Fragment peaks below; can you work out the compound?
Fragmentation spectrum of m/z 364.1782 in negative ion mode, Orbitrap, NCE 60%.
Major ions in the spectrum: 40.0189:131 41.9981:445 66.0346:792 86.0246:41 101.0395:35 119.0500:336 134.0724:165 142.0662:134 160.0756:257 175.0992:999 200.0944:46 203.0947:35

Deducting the [M-H]- adduct from the precursor gives 364.1782 + 1.0073 = 365.1855 Da.
5 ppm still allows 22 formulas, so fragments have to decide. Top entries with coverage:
C11H25FN9O2P +0.5 ppm, 96%
C20H23N5O2 +0.8 ppm, 100%
C17H24FN5O3 -2.3 ppm, 100%
C15H23F4N5O +4.4 ppm, 93%
Coverage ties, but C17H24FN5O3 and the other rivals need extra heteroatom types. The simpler C20H23N5O2 is right (+0.8 ppm; RDBE 12).
Sub-formulas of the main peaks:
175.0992 C9H11N4-, loss of C11H11NO2
160.0756 C8H8N4-, loss of C12H14NO2
119.0500 C8H7O-, loss of C12H15N5O
66.0346 C4H4N-, loss of C16H18N4O2
41.9981 CNO-, loss of C19H22N4O; cyanate
Fragment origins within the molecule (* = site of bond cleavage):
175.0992 *c1cc(-c2c(C)nn(C)c2C)n[nH]1
Hence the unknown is c1ccc(C2CN(C(=O)c3cc(-c4c(C)nn(C)c4C)n[nH]3)CCO2)cc1, corresponding to C20H23N5O2.
Spatial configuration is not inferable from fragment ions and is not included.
